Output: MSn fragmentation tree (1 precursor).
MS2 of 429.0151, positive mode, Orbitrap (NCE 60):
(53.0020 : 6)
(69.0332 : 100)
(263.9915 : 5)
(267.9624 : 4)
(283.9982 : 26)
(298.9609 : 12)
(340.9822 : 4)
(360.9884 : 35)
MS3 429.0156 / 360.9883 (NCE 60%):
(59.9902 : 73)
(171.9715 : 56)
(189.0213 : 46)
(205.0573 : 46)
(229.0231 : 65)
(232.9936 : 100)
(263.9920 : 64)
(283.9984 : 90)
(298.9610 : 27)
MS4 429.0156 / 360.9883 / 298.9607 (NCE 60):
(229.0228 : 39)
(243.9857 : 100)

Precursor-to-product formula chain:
C17H13Cl2F2N4OS+, minus C4H4O gives C13H9Cl2F2N4S+
- Precursor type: [M+H]+
- Which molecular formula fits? C17H12Cl2F2N4OS
- Proper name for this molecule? BMS-3
- SMILES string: c1(Cl)cccc(Cl)c1-n1nc(C(F)F)cc1-c1cnc(NC(=O)C2CC2)s1
